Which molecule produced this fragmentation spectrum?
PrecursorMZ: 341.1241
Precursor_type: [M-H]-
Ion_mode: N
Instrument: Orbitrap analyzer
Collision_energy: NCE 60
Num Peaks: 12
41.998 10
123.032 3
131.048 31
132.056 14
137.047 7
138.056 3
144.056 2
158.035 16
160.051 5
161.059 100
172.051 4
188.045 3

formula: C17H18N4O4
smiles: N(C(=O)COc1cn(C)c(C)cc1=O)c1ccc2nc(CO)[nH]c2c1
